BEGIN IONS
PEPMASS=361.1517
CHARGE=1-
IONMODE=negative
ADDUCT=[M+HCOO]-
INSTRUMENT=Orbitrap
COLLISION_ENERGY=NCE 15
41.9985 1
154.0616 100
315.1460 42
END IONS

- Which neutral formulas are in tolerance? C16H20N4O3 (-0.1 ppm), C12H24F3N2O2P (+2.4 ppm), C13H21FN4O4 (-3.8 ppm); 19 CHNOPSFCl formulas within 5 ppm
- From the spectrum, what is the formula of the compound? C16H20N4O3
- For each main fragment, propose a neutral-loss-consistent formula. 315.1460 C16H19N4O3-; 154.0616 C6H8N3O2-
- Neutral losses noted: CH2O2 (formic acid from the adduct) to 315.1460
- What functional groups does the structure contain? urea, benzene ring, pyrimidine
- Connectivity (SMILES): CCc1ccc(NC(=O)NCc2cn(C)c(=O)[nH]c2=O)cc1C
